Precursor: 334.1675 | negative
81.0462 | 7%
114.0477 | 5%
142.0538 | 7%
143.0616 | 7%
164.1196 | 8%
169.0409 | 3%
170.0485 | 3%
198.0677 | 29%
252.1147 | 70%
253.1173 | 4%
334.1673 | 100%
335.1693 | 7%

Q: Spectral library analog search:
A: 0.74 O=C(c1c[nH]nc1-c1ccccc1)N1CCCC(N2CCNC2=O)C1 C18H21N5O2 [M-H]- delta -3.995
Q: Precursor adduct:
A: [M-H]-
Q: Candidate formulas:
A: C19H21N5O (+0.5 ppm), C17H26N3O2P (-4.4 ppm), C18H25NO5 (+4.5 ppm), C12H26N5O4P (+7.6 ppm); 29 CHNOPSFCl formulas within 10 ppm
Q: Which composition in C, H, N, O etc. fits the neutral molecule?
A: C19H21N5O
Q: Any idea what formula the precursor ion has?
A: C19H20N5O-
Q: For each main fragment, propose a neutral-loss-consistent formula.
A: 252.1147 C15H14N3O-; 198.0677 C11H8N3O-; 164.1196 C9H14N3-; 143.0616 C9H7N2-; 81.0462 C4H5N2-
Q: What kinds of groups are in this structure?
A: amide, benzene ring, piperidine, pyrazole
Q: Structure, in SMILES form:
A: Cc1cnn(C2CCN(C(=O)c3c[nH]nc3-c3ccccc3)CC2)c1
Q: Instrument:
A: Bruker timsTOF Pro 2
Q: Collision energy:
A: 40 eV
Q: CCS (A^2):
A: 183.1
